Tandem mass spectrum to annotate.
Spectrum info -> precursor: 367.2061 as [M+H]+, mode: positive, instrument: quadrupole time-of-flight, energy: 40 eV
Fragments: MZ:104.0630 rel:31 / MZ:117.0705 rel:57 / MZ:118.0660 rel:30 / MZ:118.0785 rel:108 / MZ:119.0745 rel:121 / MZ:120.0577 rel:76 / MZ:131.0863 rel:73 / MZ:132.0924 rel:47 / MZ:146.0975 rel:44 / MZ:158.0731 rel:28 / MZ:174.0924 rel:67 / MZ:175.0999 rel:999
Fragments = 175.0999 C11H13NO+; 174.0924 C11H12NO+; 131.0863 C10H11+; 119.0745 C8H9N+; 118.0785 C9H10+
Formula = C19H30N2O3S
Rdbe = 6
Smiles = CCCS(=O)(=O)C(C)C(=O)NCc1ccc(CN2CCCCC2)cc1
Name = N-({4-[(piperidin-1-yl)methyl]phenyl}methyl)-2-(propane-1-sulfonyl)propanamide
